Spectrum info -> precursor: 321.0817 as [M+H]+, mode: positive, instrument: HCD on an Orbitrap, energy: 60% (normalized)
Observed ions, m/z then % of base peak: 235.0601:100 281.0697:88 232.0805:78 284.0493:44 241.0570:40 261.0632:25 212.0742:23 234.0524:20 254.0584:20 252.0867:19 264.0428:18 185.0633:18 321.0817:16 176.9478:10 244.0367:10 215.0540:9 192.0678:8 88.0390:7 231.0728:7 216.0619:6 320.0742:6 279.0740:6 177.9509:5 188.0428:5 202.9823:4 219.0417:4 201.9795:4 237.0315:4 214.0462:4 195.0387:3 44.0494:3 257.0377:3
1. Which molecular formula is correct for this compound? C14H10F6N2
2. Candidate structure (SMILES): Nc1ccc(-c2ccc(N)cc2C(F)(F)F)c(C(F)(F)F)c1
